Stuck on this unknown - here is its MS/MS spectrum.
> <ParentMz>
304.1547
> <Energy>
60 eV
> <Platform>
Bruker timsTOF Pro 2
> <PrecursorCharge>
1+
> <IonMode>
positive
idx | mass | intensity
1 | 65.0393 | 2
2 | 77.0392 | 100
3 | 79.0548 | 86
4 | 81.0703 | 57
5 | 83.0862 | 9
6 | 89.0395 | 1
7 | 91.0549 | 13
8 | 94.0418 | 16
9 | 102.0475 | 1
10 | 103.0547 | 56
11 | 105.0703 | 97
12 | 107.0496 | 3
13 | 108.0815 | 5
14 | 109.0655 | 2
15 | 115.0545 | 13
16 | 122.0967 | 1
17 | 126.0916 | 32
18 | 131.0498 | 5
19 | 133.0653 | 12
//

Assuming [M+H]+, subtracting the adduct gives 304.1547 - 1.0073 = 303.1474 Da for the neutral.
Mass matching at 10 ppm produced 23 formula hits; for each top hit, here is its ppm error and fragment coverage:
C10H21N7O2S -1.1 ppm, 96%
C17H21NO4 +1.2 ppm, 100%
C11H22N5O3P +4.6 ppm, 96%
C15H18FN5O -7.0 ppm, 100%
Fragment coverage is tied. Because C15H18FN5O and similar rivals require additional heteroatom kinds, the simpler C17H21NO4 is chosen (+1.2 ppm; RDBE 8).
Consistent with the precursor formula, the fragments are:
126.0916 C7H12NO+, loss of C10H10O3
115.0545 C9H7+, loss of C8H15NO4
105.0703 C8H9+, loss of C9H13NO4
103.0547 C8H7+, loss of C9H15NO4
94.0418 C6H6O+, loss of C11H16NO3
91.0549 C7H7+, loss of C10H15NO4
81.0703 C6H9+, loss of C11H13NO4
79.0548 C6H7+, loss of C11H15NO4
77.0392 C6H5+, loss of C11H17NO4; phenyl
Suggested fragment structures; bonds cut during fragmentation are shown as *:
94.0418 *Oc1ccccc1
81.0703 *C1CCC(*)CC1
79.0548 *c1ccccc1
77.0392 *c1ccccc1
Formula C17H21NO4 - structure O=C(O)C1CCC(NC(=O)C2(Oc3ccccc3)CC2)CC1.
